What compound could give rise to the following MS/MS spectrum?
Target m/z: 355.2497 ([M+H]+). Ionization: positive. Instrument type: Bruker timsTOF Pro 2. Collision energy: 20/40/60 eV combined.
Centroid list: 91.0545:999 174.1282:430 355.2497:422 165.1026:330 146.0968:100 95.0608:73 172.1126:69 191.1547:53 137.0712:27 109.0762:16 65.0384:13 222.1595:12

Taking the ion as [M+H]+, the neutral mass is 355.2497 - 1.0073 = 354.2424 Da.
Candidates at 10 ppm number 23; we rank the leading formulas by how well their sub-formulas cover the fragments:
C21H30N4O +1.3 ppm, 99%
C18H31FN4O2 -1.9 ppm, 96%
C19H35N2O2P -3.4 ppm, 96%
C18H34N4OS -8.2 ppm, 96%
Top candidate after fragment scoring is C21H30N4O at +1.3 ppm with RDBE 9.
Candidate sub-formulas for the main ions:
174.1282 C12H16N+, loss of C9H15N3O
165.1026 C9H13N2O+, loss of C12H18N2
146.0968 C10H12N+, loss of C11H19N3O
95.0608 C5H7N2+, loss of C16H24N2O
91.0545 C7H7+, loss of C14H24N4O; benzyl/tropylium
Final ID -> C1CCOC(c2cnn(C)c2)C1NC1CCN(Cc2ccccc2)CC1 | C21H30N4O
